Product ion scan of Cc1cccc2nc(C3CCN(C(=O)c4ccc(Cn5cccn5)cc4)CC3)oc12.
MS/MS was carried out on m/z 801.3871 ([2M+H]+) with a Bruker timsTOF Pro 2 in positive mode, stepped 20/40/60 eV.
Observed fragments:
Abundant, 30-100%:
333.160 [C21H21N2O2+], 401.197 [C24H25N4O2+]
Less abundant, 5-30%:
185.072 [C11H9N2O+], 215.119 [C13H15N2O+]
Low abundance, 0-5%:
305.166 [C20H21N2O+]
CCS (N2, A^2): 289.6
